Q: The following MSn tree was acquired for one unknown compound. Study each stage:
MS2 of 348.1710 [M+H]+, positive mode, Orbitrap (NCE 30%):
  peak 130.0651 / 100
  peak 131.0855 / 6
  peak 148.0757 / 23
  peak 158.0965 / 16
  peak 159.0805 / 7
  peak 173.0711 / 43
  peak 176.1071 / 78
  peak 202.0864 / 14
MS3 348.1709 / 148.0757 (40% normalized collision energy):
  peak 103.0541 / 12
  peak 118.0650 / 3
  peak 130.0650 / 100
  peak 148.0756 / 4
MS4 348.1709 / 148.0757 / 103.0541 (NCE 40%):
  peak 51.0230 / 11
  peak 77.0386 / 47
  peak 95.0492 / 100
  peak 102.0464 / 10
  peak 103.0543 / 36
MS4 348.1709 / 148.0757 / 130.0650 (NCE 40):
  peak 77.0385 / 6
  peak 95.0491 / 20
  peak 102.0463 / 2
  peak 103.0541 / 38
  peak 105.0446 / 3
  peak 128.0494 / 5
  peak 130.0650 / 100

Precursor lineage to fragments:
C21H22N3O2+, minus C12H12N2O gives C9H10NO+, minus CH3NO gives C8H7+
C21H22N3O2+, minus C12H12N2O gives C9H10NO+, minus H2O gives C9H8N+
1. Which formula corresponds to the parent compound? C21H21N3O2
2. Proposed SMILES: O=C(NCc1cccc2cc[nH]c12)N1CCC2(C1)OCc1ccccc12
